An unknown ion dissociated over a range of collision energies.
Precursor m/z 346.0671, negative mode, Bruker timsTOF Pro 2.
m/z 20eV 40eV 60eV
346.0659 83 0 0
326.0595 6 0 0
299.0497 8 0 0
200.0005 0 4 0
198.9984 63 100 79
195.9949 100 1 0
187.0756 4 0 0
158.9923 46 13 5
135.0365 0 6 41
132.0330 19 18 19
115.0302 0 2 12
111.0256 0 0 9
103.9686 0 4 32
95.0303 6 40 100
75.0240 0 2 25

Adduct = [M-H]-
Formula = C16H14FN3O3S
Smiles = c1cccc(F)c1S(=O)(=O)Nc1nnc(CCc2ccccc2)o1
